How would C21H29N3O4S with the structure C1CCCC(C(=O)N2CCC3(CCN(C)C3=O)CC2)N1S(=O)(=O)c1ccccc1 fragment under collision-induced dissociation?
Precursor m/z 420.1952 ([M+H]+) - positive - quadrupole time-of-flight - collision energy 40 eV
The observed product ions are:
M/Z                relative abundance annotation
77.0394            6                  C6H5+
141.0014           16                 C6H5O2S+
169.1347           9                  C9H17N2O+
224.0755           100                C11H14NO2S+
Collision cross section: 197.1
